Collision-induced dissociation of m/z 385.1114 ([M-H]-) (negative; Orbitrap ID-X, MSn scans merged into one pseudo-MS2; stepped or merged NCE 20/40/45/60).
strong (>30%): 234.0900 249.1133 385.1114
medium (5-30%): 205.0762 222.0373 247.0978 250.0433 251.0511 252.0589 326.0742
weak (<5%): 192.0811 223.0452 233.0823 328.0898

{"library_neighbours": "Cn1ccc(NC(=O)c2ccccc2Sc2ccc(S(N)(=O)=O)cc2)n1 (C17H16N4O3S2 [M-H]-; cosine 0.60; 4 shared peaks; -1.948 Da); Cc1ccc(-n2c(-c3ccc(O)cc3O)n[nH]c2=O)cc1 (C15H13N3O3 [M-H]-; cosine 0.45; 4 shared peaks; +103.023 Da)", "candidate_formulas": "C10H22ClF3N4O6 (+1.8 ppm), C12H22F4O9 (-3.4 ppm), C22H18N4OS (-3.8 ppm); 72 CHNOPSFCl formulas within 5 ppm", "formula": "C22H18N4OS", "fragments": "326.0742 C20H12N3S-; 252.0589 C14H10N3S-; 205.0762 C14H9N2-", "smiles": "CNC(=O)c1ccccc1Sc1ccc2c(C=Cc3ccccn3)n[nH]c2c1", "name": "Axitinib"}
